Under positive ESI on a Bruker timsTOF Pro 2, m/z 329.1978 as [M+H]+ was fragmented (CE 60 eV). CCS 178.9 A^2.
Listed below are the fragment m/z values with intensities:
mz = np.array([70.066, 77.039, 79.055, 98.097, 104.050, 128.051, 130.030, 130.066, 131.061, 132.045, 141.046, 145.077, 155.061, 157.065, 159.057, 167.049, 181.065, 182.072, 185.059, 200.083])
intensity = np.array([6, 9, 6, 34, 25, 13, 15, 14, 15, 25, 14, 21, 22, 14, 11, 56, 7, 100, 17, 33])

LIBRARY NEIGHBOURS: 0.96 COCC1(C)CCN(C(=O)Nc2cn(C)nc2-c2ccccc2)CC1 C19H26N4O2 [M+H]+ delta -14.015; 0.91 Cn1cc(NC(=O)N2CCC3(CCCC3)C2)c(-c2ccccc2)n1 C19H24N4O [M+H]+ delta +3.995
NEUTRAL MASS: 328.1899
FORMULA: C18H24N4O2
SMILES: COC1(C)CCCN(C(=O)Nc2cn(C)nc2-c2ccccc2)C1
